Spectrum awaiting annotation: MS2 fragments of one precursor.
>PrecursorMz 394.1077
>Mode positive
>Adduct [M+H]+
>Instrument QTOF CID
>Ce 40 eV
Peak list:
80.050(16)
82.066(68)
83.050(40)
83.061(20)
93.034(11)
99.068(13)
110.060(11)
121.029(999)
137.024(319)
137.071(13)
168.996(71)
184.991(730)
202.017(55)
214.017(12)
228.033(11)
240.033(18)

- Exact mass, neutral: 393.0995
- Calculated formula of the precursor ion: C17H20N3O6S+
- Identify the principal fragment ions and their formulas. 184.991 C7H5O4S+; 168.996 C7H5O3S+; 121.029 C7H5O2+
- Formula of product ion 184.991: C7H5O4S+
- The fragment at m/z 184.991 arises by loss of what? C10H15N3O2
- State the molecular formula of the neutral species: C17H19N3O6S
- RDBE: 10
- functional_groups: sulfonamide, benzene ring
- SMILES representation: O=S(=O)(NCC1CCC(c2nc(C3CC3)no2)O1)c1ccc2c(c1)OCO2
- Name: N-{[(2R,5S)-5-(3-cyclopropyl-1,2,4-oxadiazol-5-yl)oxolan-2-yl]methyl}-1,3-dioxaindane-5-sulfonamide
